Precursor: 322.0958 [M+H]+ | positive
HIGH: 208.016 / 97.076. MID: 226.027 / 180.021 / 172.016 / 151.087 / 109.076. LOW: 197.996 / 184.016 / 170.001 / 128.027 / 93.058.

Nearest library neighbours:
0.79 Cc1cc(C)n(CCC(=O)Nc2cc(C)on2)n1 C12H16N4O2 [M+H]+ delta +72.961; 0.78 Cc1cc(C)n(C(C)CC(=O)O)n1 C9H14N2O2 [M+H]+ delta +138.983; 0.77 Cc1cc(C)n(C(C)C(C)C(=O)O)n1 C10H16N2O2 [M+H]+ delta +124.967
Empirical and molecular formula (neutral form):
C15H16ClN3O3
Q: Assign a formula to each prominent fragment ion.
208.016 C10H7ClNO2+, 180.021 C9H7ClNO+, 97.076 C5H9N2+
SMILES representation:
Cc1cc(C)n(CCC(=O)Nc2cc(Cl)cc(C(=O)O)c2)n1
Structure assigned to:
3-chloro-5-[3-(3,5-dimethyl-1H-pyrazol-1-yl)propanamido]benzoic acid
Which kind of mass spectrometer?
Bruker timsTOF Pro 2
Energy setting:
40 eV
CCS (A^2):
180.4
